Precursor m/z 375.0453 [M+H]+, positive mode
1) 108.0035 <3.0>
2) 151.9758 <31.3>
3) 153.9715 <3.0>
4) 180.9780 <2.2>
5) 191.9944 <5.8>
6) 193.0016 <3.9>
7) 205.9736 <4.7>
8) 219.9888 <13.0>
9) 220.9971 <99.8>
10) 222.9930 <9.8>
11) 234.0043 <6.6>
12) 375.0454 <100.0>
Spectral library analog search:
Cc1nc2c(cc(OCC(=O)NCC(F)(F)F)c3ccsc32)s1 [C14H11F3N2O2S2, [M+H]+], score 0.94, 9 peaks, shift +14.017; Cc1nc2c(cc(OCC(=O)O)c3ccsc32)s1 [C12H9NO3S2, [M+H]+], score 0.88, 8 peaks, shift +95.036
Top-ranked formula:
C15H13F3N2O2S2
What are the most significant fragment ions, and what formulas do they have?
234.0043 C11H8NOS2+; 219.9888 C10H6NOS2+; 193.0016 C9H7NS2+
Groups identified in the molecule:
amide; benzene ring; thiophene; thiazole; trifluoromethyl
Best-matching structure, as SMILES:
s1ccc2c(OCC(=O)N(C)CC(F)(F)F)cc3sc(C)nc3c12
Which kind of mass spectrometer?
Bruker timsTOF Pro 2
Energy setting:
stepped 20/40/60 eV
Collision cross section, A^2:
179.5
